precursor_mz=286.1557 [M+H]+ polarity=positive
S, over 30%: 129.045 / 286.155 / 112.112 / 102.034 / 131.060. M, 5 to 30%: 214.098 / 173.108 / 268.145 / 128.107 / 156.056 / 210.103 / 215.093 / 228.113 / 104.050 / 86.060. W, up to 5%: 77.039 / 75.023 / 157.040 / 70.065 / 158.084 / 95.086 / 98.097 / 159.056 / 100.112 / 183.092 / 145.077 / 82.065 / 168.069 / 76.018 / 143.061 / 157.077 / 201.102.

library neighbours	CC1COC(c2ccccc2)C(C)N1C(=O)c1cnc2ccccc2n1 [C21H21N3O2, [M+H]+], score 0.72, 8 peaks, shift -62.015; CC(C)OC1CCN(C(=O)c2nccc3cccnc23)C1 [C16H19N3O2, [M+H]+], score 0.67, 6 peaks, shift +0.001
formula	C16H19N3O2
fragments	268.145 C16H18N3O+, 214.098 C12H12N3O+, 210.103 C13H12N3+, 156.056 C9H6N3+, 131.060 C8H7N2+, 129.045 C8H5N2+, 128.107 C7H14NO+, 112.112 C7H14N+
smiles	CC1COC(C)(C)CN1C(=O)c1cnc2ccccc2n1
instrument	Bruker timsTOF Pro 2
collision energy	stepped 20/40/60 eV
ccs	165.6
